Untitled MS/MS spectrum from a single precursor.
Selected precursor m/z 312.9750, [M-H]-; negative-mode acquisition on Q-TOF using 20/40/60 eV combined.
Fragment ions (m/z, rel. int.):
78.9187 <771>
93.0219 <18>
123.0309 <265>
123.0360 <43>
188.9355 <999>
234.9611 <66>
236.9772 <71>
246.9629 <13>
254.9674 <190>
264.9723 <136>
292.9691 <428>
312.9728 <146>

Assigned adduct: [M-H]-. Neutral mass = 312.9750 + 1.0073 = 313.9823 Da.
The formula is C10H8BrFN4O2 (+2.6 ppm, RDBE 8).
Product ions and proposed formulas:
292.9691 C10H6BrN4O2-, loss of hydrogen fluoride (FH)
264.9723 C9H6BrN4O-, loss of CHFO
188.9355 C6H3BrFO-, loss of C4H4N4O
123.0309 C4H3N4O-, loss of C6H4BrFO
78.9187 Br-, loss of C10H7FN4O2; bromide
The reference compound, C(=O)(COc1ccc(Br)cc1F)Nc1nnc[nH]1, has the formula C10H8BrFN4O2.
